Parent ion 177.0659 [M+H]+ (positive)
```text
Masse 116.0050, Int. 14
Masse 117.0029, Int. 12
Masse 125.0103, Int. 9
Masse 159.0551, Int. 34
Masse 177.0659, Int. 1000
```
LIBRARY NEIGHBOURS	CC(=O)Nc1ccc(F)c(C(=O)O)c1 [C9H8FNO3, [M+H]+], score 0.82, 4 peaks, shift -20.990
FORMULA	C9H8N2O2
PRECURSOR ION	C9H9N2O2+
FRAGMENTS	159.0551 C9H7N2O+
SMILES	Cc1nc2c(C(=O)O)cccc2[nH]1
INSTRUMENT	Orbitrap ID-X
COLLISION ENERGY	NCE 20%
